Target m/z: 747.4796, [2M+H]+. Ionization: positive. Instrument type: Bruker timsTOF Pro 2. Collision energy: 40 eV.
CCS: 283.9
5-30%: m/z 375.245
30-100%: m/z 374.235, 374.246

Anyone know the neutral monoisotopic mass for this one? 373.2365. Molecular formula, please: C21H31N3O3.
